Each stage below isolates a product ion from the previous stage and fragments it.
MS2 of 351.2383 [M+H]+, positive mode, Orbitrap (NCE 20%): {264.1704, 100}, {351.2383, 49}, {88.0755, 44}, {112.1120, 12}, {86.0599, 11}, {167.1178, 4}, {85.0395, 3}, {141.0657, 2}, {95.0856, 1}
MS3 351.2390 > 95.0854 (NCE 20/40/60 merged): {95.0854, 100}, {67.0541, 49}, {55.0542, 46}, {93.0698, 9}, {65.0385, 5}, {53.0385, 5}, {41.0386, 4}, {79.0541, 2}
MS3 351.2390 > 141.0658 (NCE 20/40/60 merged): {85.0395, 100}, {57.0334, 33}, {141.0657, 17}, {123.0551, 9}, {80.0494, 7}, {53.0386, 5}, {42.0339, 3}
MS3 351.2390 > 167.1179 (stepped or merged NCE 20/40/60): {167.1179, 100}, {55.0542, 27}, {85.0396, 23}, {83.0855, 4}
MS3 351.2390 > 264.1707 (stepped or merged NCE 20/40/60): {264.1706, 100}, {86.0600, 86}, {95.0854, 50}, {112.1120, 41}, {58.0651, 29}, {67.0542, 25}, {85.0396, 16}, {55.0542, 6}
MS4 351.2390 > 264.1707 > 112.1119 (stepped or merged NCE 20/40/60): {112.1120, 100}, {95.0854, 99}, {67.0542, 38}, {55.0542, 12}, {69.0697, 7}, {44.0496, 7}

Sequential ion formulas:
C18H31N4O3+ -(C11H20N4O3)-> C7H11+
C18H31N4O3+ -(C12H22N2O)-> C6H9N2O2+
C18H31N4O3+ -(C9H16N2O2)-> C9H15N2O+
C18H31N4O3+ -(C4H9NO)-> C14H22N3O2+ -(C7H8N2O2)-> C7H14N+
- Give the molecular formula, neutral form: C18H30N4O3
- Identify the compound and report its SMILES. CCc1onc(C)c1NC(=O)NCC1(N2CCOCC2)CCCCC1
